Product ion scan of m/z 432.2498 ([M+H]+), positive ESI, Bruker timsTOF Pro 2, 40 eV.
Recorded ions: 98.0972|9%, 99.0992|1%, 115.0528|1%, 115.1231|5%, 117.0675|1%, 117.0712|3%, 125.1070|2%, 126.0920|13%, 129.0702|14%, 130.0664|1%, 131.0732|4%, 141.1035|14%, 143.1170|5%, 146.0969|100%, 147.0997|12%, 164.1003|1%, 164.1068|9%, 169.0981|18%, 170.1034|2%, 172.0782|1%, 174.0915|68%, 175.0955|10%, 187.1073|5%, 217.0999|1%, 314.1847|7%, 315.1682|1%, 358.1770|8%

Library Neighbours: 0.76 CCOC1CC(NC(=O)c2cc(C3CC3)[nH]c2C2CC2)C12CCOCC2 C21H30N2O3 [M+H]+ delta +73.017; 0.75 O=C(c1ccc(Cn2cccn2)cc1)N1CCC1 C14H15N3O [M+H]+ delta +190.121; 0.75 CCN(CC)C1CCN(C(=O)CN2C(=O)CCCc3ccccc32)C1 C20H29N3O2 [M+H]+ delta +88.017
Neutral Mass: 431.2420
Formula: C23H33N3O5
Fragments: 174.0915 C11H12NO+, 169.0981 C8H13N2O2+, 146.0969 C10H12N+
Smiles: CC(C)(C)OC(=O)N1CCCCC1CNC(=O)C(=O)N1CCc2ccccc2C1CO
